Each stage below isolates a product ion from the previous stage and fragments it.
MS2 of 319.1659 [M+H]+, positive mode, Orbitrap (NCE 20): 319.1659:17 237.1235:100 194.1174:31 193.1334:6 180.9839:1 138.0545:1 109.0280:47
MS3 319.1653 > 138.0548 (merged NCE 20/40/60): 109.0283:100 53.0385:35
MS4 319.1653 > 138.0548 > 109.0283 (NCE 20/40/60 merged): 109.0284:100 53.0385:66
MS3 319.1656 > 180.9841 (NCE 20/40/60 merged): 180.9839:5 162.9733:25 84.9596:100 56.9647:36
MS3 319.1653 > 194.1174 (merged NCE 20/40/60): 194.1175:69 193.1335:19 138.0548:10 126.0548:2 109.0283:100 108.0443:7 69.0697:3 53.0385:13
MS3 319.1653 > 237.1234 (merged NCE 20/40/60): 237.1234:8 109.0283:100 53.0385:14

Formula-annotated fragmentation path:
C17H23N2O4+ -(C10H15NO2)-> C7H8NO2+ -(CH3N)-> C6H5O2+
C17H23N2O4+ -(C6H7NO2)-> C11H16NO2+
C17H23N2O4+ -(C5H6O)-> C12H17N2O3+
1. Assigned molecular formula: C17H22N2O4
2. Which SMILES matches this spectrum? Cc1ccc(C(=O)NCC(C)(C)CNC(=O)c2ccc(C)o2)o1
